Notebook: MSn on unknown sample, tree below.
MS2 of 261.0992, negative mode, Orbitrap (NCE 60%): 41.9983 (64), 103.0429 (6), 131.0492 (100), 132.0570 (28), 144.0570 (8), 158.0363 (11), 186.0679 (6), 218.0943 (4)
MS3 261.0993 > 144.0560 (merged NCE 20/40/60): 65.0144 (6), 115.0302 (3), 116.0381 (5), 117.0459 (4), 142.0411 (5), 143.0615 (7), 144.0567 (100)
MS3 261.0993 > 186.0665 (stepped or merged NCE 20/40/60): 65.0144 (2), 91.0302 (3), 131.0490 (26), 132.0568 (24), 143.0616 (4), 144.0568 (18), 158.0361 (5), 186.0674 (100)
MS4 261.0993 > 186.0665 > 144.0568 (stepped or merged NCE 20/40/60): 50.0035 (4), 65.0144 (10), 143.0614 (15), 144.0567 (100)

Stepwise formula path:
C12H13N4O3- -(C4H7NO3)-> C8H6N3-
C12H13N4O3- -(C2H5NO2)-> C10H8N3O- -(C2H2O)-> C8H6N3-
adduct	[M-H]-
formula	C12H14N4O3
smiles	[nH]1nc(C(N)=O)c2cc(NC(=O)CCOC)ccc12
